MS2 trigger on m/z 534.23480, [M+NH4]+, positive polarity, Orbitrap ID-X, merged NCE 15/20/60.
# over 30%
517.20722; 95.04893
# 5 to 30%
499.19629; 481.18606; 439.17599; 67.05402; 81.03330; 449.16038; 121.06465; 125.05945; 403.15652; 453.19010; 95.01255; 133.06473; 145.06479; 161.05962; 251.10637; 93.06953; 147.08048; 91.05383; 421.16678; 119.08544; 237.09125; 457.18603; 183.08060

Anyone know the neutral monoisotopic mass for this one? 516.1995. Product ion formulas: 517.20722 C27H33O10+; 499.19629 C27H31O9+; 481.18606 C27H29O8+; 449.16038 C26H25O7+; 439.17599 C25H27O7+; 121.06465 C8H9O+; 95.04893 C6H7O+; 81.03330 C5H5O+. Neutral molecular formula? C27H32O10. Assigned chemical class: Eicosanoids. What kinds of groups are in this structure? ester, lactone, ketone, alcohol, methoxy, furan, epoxide. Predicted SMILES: O=C1C(O)C2(C)CC3(O)C1C14OC15CC(=O)OC(c1ccoc1)C5(C)CCC4C3(C)C2C(O)C(=O)OC.
